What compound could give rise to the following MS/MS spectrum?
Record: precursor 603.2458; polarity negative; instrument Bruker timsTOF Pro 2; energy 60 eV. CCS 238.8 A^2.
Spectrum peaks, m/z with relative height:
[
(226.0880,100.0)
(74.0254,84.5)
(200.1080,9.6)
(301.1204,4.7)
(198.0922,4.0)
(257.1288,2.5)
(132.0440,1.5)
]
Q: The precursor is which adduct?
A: [2M-H]-
Q: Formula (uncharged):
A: C16H18N2O4
Q: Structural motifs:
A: carboxylic acid, amide, benzene ring
Q: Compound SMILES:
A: C(=O)(Nc1ccc(CC(=O)NCC(=O)O)cc1)C1CC=CC1
